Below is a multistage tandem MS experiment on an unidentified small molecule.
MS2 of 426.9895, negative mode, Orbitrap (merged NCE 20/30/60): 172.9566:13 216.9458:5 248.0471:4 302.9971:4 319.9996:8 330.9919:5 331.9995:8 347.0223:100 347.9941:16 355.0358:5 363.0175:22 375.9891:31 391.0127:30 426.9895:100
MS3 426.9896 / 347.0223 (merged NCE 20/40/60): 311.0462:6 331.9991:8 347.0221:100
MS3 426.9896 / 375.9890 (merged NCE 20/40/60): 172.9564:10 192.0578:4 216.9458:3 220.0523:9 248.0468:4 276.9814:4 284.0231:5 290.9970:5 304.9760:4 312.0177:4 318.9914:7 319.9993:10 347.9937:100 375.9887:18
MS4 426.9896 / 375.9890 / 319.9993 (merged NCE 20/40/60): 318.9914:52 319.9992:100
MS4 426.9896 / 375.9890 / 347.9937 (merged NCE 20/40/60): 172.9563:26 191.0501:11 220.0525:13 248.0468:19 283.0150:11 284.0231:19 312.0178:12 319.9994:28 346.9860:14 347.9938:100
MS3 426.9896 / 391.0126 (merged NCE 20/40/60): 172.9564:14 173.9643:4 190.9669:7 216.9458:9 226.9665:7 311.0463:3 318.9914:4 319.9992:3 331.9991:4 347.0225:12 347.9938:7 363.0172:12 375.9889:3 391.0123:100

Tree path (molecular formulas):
C19H14Cl3O5-, minus CHClO2 gives C18H13Cl2O3-
C19H14Cl3O5-, minus CH4Cl gives C18H10Cl2O5-, minus C2O2 gives C16H10Cl2O3-
C19H14Cl3O5-, minus CH4Cl gives C18H10Cl2O5-, minus CO gives C17H10Cl2O4-
C19H14Cl3O5-, minus ClH gives C19H13Cl2O5-
1. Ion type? [M-H]-
2. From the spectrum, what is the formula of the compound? C19H15Cl3O5
3. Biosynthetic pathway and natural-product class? Polyketides / Aromatic polyketides
4. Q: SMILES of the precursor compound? CC=C(C)c1c(Cl)c(O)c(C)c2c1Oc1c(Cl)c(O)c(Cl)c(C)c1C(=O)O2
5. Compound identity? Ustin
